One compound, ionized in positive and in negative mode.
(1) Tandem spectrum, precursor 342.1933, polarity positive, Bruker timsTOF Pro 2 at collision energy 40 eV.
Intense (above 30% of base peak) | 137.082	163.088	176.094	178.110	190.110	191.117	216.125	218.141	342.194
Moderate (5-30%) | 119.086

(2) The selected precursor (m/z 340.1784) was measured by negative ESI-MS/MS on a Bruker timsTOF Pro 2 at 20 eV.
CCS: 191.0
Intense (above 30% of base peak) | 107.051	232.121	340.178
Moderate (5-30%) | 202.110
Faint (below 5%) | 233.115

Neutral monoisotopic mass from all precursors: 341.1860 from 342.1933 as [M+H]+, 341.1857 from 340.1784 as [M-H]-.
Formula	C18H23N5O2
Fragments	from the [M+H]+ precursor, 218.141 C11H16N5+; 216.125 C11H14N5+; 190.110 C9H12N5+; 178.110 C8H12N5+; 176.094 C8H10N5+
Smiles	Cc1cccc(OCC(O)CNc2cc(C(C)C)nc3ncnn23)c1
